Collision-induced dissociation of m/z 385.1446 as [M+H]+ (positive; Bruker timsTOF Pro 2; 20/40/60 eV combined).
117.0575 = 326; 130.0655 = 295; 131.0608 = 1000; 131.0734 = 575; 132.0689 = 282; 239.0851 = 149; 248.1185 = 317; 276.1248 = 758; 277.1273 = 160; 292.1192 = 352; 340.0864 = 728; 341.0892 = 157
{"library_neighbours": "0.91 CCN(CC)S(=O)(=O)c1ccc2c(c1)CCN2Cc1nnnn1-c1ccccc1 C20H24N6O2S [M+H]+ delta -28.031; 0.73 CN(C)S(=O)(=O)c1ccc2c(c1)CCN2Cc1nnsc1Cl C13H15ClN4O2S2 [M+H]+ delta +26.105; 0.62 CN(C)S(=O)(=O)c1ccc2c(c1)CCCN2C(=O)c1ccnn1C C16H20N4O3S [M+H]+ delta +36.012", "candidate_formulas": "C18H20N6O2S (+1.2 ppm), C15H24ClF3N4S (+2.8 ppm), C19H25ClO6 (+8.7 ppm); 130 CHNOPSFCl formulas within 10 ppm", "formula": "C18H20N6O2S", "precursor_ion": "C18H21N6O2S+", "fragments": "340.0864 C16H14N5O2S+, 276.1248 C16H14N5+, 131.0734 C9H9N+", "neutral_losses": "C2H7N (dimethylamine or ethylamine) to 340.0864", "smiles": "CN(C)S(=O)(=O)c1ccc2c(c1)CCN2Cc1nnnn1-c1ccccc1"}
